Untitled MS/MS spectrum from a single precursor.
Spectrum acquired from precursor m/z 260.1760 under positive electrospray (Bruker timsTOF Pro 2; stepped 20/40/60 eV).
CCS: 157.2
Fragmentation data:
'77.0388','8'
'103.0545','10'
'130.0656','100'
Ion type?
[M+H]+
Peak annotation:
130.0656 C9H8N+; 77.0388 C6H5+
Which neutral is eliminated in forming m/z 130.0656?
C6H14N2O
Any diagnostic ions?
77.0388 = phenyl
Which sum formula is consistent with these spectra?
C15H21N3O
Enter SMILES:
CN1CCOC(CNCc2cccc3[nH]ccc23)C1
